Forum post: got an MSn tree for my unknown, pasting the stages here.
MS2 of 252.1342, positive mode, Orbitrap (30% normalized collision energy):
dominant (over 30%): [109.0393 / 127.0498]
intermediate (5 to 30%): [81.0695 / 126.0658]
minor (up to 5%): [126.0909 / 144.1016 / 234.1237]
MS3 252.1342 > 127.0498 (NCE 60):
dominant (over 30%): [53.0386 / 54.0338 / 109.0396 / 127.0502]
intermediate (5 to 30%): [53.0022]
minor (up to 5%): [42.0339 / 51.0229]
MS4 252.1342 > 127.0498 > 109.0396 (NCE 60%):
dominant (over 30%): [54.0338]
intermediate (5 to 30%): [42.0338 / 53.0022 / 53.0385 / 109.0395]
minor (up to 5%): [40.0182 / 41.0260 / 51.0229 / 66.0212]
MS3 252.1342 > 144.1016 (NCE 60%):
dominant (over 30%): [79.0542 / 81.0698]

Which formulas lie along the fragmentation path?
C12H18N3O3+ -(C5H4N2O)-> C7H14NO2+
Determine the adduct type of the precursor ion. [M+H]+. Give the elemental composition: C12H17N3O3. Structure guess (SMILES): Cc1cc(C(=O)NC2CCC(C(=O)O)CC2)n[nH]1.
